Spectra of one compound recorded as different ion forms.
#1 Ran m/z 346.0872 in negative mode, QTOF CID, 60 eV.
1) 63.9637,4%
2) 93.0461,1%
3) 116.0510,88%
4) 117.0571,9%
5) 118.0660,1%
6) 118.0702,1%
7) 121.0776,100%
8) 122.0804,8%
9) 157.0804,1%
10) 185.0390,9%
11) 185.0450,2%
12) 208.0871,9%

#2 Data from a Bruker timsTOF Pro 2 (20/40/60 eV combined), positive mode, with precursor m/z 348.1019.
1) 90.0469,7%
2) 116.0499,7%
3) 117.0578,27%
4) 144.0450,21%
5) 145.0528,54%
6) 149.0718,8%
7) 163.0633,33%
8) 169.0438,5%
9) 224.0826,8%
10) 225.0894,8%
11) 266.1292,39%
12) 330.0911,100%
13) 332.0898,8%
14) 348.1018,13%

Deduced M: 347.0945 from 346.0872 as [M-H]-, 347.0946 from 348.1019 as [M+H]+.
formula	C16H17N3O4S
fragments	from the [M-H]- precursor, 185.0390 C7H9N2O2S-; 121.0776 C7H9N2-; 116.0510 C8H6N-; 63.9637 O2S-
name	1-{5H,6H,7H,8H-imidazo[1,2-a]pyridine-2-sulfonyl}-2,3-dihydro-1H-indole-7-carboxylic acid
smiles	O=C(O)c1cccc2c1N(S(=O)(=O)c1cn3c(n1)CCCC3)CC2
